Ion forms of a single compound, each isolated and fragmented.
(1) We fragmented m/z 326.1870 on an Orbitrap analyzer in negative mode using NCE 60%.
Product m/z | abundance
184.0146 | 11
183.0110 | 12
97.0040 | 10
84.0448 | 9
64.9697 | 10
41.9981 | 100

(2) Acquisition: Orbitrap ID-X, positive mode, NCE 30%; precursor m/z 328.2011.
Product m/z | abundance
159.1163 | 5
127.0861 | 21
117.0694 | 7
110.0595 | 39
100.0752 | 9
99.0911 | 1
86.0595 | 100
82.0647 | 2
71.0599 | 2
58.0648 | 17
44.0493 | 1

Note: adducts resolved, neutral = 327.1943 from 326.1870 as [M-H]-, 327.1938 from 328.2011 as [M+H]+.
What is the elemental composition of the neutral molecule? C19H25N3O2
Note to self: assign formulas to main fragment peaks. from the [M-H]- precursor, 84.0448 C4H6NO-, 41.9981 CNO-
Inferred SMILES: CCc1onc(C)c1NC(=O)NCC1CCc2ccccc2CC1
